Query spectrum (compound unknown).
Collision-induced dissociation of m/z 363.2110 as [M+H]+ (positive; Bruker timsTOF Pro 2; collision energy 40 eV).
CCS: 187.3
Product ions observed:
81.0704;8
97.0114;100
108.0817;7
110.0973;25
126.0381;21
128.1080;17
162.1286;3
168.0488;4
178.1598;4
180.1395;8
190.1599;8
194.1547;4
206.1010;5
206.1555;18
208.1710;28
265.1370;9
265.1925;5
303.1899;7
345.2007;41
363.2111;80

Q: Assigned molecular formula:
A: C20H30N2O2S
Q: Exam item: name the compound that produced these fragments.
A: N-[6-(2-hydroxycyclohexyl)-6-azaspiro[2.5]octan-1-yl]-N-[(thiophen-3-yl)methyl]acetamide
Q: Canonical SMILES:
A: CC(=O)N(Cc1ccsc1)C1CC12CCN(C1CCCCC1O)CC2
